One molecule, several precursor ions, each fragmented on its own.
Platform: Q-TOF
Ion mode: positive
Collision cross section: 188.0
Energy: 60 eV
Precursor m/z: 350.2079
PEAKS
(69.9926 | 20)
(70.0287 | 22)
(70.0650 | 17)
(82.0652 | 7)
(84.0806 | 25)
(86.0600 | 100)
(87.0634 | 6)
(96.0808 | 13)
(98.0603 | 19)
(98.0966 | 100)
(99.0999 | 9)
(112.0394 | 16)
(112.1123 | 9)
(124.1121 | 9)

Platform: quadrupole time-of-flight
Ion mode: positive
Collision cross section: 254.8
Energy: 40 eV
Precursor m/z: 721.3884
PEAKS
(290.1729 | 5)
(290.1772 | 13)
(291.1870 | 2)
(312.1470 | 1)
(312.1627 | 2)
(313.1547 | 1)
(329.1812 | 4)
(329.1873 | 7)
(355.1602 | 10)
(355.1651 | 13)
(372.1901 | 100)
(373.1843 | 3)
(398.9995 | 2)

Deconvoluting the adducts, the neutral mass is 349.2006 from 350.2079 as [M+H]+; 349.1996 from 721.3884 as [2M+Na]+.
Suggest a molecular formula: C18H27N3O4. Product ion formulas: from the [2M+Na]+ precursor, 372.1901 C18H27N3NaO4+; 290.1772 C17H24NO3+. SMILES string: CCOc1ccccc1OC1CCN(CCCC(=O)NC(N)=O)CC1.
